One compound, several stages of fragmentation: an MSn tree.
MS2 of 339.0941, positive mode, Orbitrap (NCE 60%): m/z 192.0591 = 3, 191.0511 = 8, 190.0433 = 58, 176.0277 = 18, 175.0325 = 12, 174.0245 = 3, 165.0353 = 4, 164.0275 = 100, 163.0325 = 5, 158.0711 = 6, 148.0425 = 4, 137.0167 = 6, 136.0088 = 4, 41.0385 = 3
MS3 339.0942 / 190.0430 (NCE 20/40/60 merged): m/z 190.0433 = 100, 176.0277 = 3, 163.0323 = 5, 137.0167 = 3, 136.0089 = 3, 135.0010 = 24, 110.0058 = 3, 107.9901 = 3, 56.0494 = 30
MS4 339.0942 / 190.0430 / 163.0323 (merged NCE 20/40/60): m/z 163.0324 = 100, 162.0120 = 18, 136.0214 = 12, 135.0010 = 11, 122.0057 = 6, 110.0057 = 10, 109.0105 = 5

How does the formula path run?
C14H19N4O2S2+, minus C5H11NO2S gives C9H8N3S+, minus CHN gives C8H7N2S+
Anyone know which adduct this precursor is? [M+H]+
Provide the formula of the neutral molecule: C14H18N4O2S2
Enter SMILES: CN(CC1CN(c2ncnc3ccsc23)C1)S(=O)(=O)C1CC1
